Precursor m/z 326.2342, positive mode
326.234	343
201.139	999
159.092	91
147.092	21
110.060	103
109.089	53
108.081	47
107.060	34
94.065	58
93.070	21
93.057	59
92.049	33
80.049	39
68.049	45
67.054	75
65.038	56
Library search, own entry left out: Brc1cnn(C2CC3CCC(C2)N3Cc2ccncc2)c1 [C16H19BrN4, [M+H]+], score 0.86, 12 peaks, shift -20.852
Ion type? [M+H]+
Formula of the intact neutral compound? C19H27N5
Determine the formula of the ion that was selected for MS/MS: C19H28N5+
Suggested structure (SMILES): CC(C)(C)c1cn(C2CC3CCC(C2)N3Cc2ccccn2)nn1
MS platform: Orbitrap ID-X, MSn scans merged into one pseudo-MS2
Collision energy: merged NCE 20/30/40/60
